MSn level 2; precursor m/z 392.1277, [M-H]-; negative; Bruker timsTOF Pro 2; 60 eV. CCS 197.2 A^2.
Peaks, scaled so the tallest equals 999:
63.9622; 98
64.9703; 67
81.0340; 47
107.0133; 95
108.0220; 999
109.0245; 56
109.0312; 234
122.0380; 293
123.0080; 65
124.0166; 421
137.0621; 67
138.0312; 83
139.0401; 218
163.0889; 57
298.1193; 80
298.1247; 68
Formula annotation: C18H23N3O5S. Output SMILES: COc1cc(S(=O)(=O)NCc2ccc(N3CCOCC3)nc2)ccc1OC.
